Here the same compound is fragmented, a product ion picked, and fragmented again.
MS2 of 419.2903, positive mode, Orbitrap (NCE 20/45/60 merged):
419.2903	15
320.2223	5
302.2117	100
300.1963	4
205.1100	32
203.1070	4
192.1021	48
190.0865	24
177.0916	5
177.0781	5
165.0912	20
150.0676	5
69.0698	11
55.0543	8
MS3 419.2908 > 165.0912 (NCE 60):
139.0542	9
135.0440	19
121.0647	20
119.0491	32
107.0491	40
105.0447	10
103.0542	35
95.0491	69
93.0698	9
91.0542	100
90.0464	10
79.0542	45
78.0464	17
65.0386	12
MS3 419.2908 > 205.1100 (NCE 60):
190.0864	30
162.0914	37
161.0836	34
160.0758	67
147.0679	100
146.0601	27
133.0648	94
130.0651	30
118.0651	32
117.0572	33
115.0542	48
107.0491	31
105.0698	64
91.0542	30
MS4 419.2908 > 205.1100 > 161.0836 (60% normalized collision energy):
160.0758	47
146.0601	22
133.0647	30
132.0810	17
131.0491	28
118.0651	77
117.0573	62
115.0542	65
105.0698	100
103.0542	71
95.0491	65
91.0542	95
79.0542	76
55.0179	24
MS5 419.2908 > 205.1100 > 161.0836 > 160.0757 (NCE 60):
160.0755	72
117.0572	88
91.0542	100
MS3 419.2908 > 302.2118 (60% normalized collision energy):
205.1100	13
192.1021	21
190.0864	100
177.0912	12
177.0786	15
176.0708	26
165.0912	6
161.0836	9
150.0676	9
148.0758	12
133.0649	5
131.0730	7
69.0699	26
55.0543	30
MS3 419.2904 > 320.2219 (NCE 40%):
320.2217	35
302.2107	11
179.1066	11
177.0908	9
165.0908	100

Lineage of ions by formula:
C24H39N2O4+ -(C14H26N2O2)-> C10H13O2+
C24H39N2O4+ -(C12H24NO2)-> C12H15NO2+ -(C2H4O)-> C10H11NO+ -(H)-> C10H10NO+
C24H39N2O4+ -(C5H11NO2)-> C19H28NO2+
C24H39N2O4+ -(C5H9NO)-> C19H30NO3+
How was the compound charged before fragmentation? [M+H]+. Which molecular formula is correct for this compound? C24H38N2O4. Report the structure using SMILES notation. COc1cc2c(cc1OC)C1CC(OC(=O)C(N)C(C)C)C(CC(C)C)CN1CC2. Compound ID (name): Valbenazine.
